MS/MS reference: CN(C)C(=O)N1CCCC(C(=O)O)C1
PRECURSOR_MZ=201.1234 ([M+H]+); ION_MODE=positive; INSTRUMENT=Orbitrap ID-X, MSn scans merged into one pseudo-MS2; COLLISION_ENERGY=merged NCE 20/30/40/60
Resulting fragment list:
strong (>30%): 72.0442 183.1128
medium (5-30%): 56.0494 67.0541 84.0806 112.0755 128.0705 155.1178 201.1234
weak (<5%): 44.0494 46.0650 55.0541 58.0651 110.0600 156.0654
